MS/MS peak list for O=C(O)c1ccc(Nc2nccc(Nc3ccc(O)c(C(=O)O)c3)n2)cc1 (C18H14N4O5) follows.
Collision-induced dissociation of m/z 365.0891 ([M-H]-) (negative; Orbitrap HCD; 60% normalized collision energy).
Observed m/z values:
mz | Height (%) | annotation
--- | --- | ---
92.024 | 6 | 
117.045 | 100 | 
132.044 | 5 | 
158.047 | 7 | 
159.055 | 10 | 
161.034 | 6 | 
183.067 | 5 | C10H7N4-
